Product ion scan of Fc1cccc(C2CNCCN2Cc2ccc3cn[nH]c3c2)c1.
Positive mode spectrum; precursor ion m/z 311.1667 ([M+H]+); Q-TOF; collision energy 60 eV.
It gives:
77.0394 26 C6H5+
103.0544 10 C8H7+
104.0511 13 C7H6N+
109.0457 2 C7H6F+
131.0608 100 C8H7N2+
138.0732 3 C8H9FN+
